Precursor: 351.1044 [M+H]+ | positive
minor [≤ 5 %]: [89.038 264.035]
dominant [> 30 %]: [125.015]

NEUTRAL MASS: 350.0968
FORMULA: C16H19ClN4OS
PRECURSOR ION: C16H20ClN4OS+
FRAGMENTS: 264.035 C12H11ClN3S+, 125.015 C7H6Cl+
SMILES: CCCNC(=O)CSc1cc(NCc2ccc(Cl)cc2)ncn1
INSTRUMENT: Orbitrap ID-X
COLLISION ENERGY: NCE 60%
